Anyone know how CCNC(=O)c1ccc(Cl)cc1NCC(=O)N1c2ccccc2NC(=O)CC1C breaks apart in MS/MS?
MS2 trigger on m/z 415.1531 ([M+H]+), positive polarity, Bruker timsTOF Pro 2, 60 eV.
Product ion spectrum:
Major: [145.077 / 147.056 / 166.006 [C8H5ClNO+] / 185.035 [C10H5N2O2+] / 200.059 / 215.082 [C12H11N2O2+]]
Moderate: [111.001 [C6H4Cl+] / 118.066 [C8H8N+] / 119.062 / 135.092 [C8H11N2+] / 138.011 [C7H5ClN+] / 140.027 [C7H7ClN+] / 154.006 [C7H5ClNO+] / 158.048 / 159.093 [C10H11N2+] / 169.077 [C11H9N2+] / 171.056 / 172.064 / 173.035 [C9H5N2O2+] / 187.087 [C11H11N2O+]]
